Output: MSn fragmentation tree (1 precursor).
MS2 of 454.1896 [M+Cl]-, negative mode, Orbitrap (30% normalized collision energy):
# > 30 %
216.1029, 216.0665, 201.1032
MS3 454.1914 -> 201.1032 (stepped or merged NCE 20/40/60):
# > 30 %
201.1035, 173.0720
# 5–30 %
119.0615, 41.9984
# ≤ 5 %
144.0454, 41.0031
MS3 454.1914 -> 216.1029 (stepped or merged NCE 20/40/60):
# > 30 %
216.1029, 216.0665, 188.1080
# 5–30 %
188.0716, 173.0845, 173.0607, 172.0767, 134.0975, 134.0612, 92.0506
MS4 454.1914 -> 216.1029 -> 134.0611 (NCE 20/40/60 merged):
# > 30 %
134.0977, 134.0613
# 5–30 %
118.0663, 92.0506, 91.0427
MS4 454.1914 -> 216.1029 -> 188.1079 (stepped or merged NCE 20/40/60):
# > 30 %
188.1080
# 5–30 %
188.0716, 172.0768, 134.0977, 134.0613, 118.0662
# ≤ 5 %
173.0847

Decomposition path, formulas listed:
C25H29ClN3O3- -(C13H16ClNO2)-> C12H13N2O-
C25H29ClN3O3- -(C12H15ClN2O)-> C13H14NO2- -(C5H6O)-> C8H8NO-
C25H29ClN3O3- -(C12H15ClN2O)-> C13H14NO2- -(CO)-> C12H14NO-
- What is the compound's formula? C25H29N3O3
- Can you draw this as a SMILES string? C(=O)(Nc1cccc(N2CC(C(=O)Nc3ccc(C(C)C)cc3)CC2=O)c1)C1CCC1
- Can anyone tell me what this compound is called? 1-(3-CYCLOBUTANEAMIDOPHENYL)-5-OXO-N-[4-(PROPAN-2-YL)PHENYL]PYRROLIDINE-3-CARBOXAMIDE
